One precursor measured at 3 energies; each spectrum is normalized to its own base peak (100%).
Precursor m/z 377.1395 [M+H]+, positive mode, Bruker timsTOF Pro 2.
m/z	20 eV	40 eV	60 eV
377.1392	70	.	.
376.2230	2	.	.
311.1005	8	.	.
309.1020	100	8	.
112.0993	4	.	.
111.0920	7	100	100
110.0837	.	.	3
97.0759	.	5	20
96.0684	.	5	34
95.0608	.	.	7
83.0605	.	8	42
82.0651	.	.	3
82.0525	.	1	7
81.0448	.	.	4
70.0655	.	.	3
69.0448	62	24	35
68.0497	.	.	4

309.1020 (C13H17N4O3S+) is most intense at low collision energy but is overtaken by 111.0920 (C6H11N2+) at high collision energy.
Fragments	309.1020 C13H17N4O3S+; 111.0920 C6H11N2+; 97.0759 C5H9N2+; 96.0684 C5H8N2+; 83.0605 C4H7N2+; 69.0448 C3H5N2+
Formula	C16H20N6O3S
Smiles	CCN1CCN(S(=O)(=O)c2cnc3onc(C)c3c2)CC1c1ncc[nH]1
